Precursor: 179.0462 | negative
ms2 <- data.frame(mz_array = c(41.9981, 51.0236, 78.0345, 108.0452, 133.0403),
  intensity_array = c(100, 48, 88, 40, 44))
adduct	[M-H]-
neutral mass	180.0535
candidate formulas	C8H8N2O3 (-0.1 ppm), C6H10F2N2S (+1.1 ppm)
formula	C8H8N2O3
fragments	133.0403 C7H5N2O-; 78.0345 C5H4N-; 41.9981 CNO-
diagnostic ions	41.9981 = cyanate
class	Organic acids and derivatives > Carboxylic acids and derivatives > Amino acids, peptides, and analogues
smiles	O=C(O)CNC(=O)c1cccnc1
name	Nicotinuric acid
instrument	Orbitrap ID-X
collision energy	NCE 60%
